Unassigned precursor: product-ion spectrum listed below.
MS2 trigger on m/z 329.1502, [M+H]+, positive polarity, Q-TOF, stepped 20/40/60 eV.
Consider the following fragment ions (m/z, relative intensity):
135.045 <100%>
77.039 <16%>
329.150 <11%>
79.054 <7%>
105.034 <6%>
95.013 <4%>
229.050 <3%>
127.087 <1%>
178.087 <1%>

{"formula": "C18H20N2O4", "smiles": "O=C(c1ccoc1)N1CCC(NCc2cccc3c2OCO3)CC1", "name": "N-[(1,3-dioxaindan-4-yl)methyl]-1-(furan-3-carbonyl)piperidin-4-amine"}
